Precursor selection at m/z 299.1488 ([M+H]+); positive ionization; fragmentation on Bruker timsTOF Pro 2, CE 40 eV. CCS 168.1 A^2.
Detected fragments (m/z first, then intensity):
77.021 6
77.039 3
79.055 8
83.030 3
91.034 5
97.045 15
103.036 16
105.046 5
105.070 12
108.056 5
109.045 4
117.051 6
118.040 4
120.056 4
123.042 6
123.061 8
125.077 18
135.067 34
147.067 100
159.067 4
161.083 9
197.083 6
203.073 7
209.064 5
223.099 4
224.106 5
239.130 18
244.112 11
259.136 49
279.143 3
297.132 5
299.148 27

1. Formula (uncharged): C14H17F3N4
2. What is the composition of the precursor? C14H18F3N4+
3. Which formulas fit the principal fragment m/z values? 259.136 C14H16FN4+; 244.112 C13H13FN4+; 239.130 C14H15N4+; 147.067 C7H7N4+; 135.067 C6H7N4+; 125.077 C8H10F+; 103.036 C5H5F2+; 97.045 C6H6F+
4. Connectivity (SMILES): Cc1cc(C#N)nc(N2CCC(C(F)(F)F)C(C)(C)C2)n1
